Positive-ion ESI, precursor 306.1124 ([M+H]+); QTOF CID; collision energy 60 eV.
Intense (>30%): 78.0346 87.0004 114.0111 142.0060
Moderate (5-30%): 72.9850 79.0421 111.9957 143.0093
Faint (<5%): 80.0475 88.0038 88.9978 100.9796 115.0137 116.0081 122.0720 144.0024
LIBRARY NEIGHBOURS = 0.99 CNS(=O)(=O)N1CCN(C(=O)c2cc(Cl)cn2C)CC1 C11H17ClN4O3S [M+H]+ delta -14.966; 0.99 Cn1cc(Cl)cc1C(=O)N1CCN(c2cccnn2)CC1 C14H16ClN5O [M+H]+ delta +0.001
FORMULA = C14H16ClN5O
GROUPS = amide; piperazine; pyrimidine; aryl chloride
SMILES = N1(C(=O)c2cc(Cl)cn2C)CCN(c2ncccn2)CC1
